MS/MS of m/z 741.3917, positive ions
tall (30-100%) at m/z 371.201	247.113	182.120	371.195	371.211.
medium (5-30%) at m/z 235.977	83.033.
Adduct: [2M+H]+
Neutral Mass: 370.1926
Formula: C18H30N2O4S
Smiles: O=C(CCC1CCCC1)NCC(=O)N1CCCC2(CCS(=O)(=O)C2)C1
Instrument: Bruker timsTOF Pro 2
Collision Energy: 20/40/60 eV combined
Ccs: 255.9
